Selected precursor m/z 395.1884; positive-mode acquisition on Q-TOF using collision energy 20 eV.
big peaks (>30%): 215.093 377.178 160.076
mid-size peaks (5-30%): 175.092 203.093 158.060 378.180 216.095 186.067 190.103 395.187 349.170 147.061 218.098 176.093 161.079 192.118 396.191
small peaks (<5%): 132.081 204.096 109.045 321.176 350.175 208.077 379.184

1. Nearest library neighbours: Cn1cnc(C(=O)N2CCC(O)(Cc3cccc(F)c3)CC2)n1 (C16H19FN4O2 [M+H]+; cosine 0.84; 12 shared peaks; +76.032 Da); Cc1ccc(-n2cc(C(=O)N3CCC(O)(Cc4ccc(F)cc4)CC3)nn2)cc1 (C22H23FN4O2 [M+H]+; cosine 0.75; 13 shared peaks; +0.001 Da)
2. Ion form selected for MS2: [M+H]+
3. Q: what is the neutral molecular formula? C22H23FN4O2
4. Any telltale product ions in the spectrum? 109.045 = fluorobenzyl
5. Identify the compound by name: 4-[(3-fluorophenyl)methyl]-1-(5-methyl-1-phenyl-1H-1,2,3-triazole-4-carbonyl)piperidin-4-ol
6. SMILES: c1ccc(CC2(O)CCN(C(=O)c3nnn(-c4ccccc4)c3C)CC2)cc1F
